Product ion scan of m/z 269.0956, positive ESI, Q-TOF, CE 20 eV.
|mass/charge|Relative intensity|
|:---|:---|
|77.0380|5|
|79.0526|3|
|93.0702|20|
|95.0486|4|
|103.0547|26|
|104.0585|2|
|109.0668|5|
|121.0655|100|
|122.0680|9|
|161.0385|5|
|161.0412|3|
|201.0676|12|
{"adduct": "[M+H]+", "candidate_formulas": "C12H16N2O3S (+0.6 ppm), C20H12O (-1.8 ppm), C10H18FO5P (+2.7 ppm), C12H16F4S (-9.6 ppm); 30 CHNOPSFCl formulas within 10 ppm", "formula": "C12H16N2O3S", "fragments": "201.0676 C8H13N2O2S+, 121.0655 C8H9O+, 103.0547 C8H7+, 93.0702 C7H9+, 77.0380 C6H5+", "rdbe": "6", "smiles": "N#CCCCS(=O)(=O)N1CCCC1c1ccco1"}
